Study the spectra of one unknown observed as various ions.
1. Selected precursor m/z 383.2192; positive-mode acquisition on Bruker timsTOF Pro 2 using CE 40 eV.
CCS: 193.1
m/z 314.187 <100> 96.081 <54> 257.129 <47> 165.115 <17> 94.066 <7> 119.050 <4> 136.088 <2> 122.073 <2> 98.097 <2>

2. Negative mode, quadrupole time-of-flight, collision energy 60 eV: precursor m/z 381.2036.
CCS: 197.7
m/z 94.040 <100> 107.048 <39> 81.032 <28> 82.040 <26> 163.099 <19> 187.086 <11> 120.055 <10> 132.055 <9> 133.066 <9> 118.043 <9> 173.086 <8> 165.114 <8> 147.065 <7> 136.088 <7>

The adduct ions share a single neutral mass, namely 382.2119 from 383.2192 as [M+H]+, 382.2109 from 381.2036 as [M-H]-.
formula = C20H26N6O2
fragments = from the [M-H]- precursor, 187.086 C11H11N2O-; 163.099 C8H11N4-; 120.055 C6H6N3-; 94.040 C4H4N3-; 82.040 C3H4N3-
smiles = O=C(CN1CCCCC1c1nc[nH]n1)NCc1cccc(C(=O)NC2CC2)c1
